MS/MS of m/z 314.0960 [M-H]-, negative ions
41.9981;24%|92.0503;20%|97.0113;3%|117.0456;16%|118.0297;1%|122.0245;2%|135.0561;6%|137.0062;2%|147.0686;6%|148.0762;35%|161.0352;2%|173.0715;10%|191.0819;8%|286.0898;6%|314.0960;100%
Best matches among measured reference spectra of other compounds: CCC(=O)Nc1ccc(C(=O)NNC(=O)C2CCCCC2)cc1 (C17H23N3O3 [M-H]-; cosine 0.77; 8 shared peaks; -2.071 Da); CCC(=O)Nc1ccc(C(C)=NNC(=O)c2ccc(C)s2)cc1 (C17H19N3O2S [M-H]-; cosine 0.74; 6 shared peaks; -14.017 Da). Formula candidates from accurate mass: C16H17N3O2S (-2.8 ppm), C16H14F5N (-4.3 ppm), C9H17N9S2 (-4.9 ppm), C14H16F3N3S (+5.0 ppm); 26 CHNOPSFCl formulas within 5 ppm. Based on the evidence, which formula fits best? C16H17N3O2S. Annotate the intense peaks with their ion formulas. 191.0819 C10H11N2O2-, 173.0715 C10H9N2O-, 148.0762 C9H10NO-, 147.0686 C9H9NO-, 135.0561 C7H7N2O-, 117.0456 C7H5N2-, 92.0503 C6H6N-, 41.9981 CNO-. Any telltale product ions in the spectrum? 41.9981 = cyanate. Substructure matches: amide, benzene ring, thiophene. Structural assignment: CCC(=O)Nc1ccc(C(=O)NN=Cc2sccc2C)cc1. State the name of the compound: N-[4-({2-[(3-methyl-2-thienyl)methylene]hydrazino}carbonyl)phenyl]propanamide. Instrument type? Orbitrap ID-X. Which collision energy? NCE 20/45/60 merged.
